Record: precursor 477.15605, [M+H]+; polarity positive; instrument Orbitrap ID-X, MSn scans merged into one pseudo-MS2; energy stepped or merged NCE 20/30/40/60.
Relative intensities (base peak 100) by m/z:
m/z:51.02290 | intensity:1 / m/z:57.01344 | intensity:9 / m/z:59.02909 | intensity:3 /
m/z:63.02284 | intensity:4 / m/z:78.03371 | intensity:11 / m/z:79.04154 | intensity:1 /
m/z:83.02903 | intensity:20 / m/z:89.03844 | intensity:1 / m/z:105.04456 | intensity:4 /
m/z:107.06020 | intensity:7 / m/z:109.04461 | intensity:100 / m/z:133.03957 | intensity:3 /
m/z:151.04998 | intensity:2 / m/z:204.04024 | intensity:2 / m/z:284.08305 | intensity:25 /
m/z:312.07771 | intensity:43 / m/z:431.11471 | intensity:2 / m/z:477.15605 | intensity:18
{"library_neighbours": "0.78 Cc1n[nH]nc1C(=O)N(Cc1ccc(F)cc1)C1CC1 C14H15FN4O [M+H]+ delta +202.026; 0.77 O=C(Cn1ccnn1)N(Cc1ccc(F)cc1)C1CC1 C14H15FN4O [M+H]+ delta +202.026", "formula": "C25H21FN4O5", "smiles": "CCOC(=O)c1ccccc1NC(=O)Cn1c(=O)n(Cc2ccc(F)cc2)c(=O)c2ncccc21"}
